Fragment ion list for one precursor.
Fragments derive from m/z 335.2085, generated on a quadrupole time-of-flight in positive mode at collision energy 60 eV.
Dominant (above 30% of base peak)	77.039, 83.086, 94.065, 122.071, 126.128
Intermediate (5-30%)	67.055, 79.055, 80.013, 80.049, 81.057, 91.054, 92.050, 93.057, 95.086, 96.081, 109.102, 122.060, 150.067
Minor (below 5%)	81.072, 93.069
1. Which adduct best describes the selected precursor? [M+H]+
2. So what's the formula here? C17H26N4O3
3. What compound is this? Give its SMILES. COC(=O)C(CC1CCCCC1)NC(=O)C1CCc2[nH]nnc2C1
